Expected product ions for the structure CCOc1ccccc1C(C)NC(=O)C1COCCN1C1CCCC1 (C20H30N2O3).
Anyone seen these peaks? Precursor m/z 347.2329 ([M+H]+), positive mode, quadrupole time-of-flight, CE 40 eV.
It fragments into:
77.039 (4) <C6H5+>
79.055 (3) <C6H7+>
86.061 (42) <C4H8NO+>
93.071 (4) <C7H9+>
103.055 (5) <C8H7+>
105.070 (16) <C8H9+>
107.049 (4) <C7H7O+>
121.065 (43) <C8H9O+>
149.097 (38) <C10H13O+>
154.123 (100) <C9H16NO+>
Collision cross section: 186.0
